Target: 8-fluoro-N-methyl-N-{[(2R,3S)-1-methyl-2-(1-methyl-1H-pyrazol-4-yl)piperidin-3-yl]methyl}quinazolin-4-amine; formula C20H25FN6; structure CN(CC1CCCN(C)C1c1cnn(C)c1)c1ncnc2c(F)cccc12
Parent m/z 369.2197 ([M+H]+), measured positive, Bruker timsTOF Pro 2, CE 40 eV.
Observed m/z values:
190.078: 100,
135.093: 9,
147.036: 8,
95.061: 6,
192.150: 5,
178.079: 5,
149.052: 4,
163.068: 3,
311.168: 3,
189.071: 2,
175.055: 2
